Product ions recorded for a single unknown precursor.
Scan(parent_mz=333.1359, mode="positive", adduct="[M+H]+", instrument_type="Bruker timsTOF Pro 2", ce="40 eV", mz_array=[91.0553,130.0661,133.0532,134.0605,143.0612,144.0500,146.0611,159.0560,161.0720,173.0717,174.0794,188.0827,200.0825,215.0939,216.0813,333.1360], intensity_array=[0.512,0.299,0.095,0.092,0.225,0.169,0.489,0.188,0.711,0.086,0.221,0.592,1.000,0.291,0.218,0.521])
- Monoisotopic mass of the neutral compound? 332.1273
- Precursor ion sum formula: C19H17N4O2+
- Fragment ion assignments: 215.0939 C11H11N4O+; 161.0720 C9H9N2O+; 91.0553 C7H7+
- How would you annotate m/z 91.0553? C7H7+
- Formula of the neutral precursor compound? C19H16N4O2
- Hydrogen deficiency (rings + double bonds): 14
- Suggested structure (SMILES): Cc1ccc2ncn(Cc3noc(Cc4ccccc4)n3)c(=O)c2c1
